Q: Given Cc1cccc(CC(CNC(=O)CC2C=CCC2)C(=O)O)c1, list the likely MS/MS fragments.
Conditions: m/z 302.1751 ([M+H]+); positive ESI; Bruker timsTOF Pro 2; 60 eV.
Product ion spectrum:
mz,intensity
147.081,35
131.086,38
129.071,29
128.063,9
119.087,23
116.063,63
115.055,39
105.070,32
91.055,100
81.070,10
79.054,11
67.055,31
